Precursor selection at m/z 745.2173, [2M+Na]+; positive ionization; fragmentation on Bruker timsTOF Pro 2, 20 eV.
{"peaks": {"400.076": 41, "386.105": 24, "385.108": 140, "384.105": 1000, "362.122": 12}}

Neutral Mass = 361.1148
Formula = C19H20FNO3S
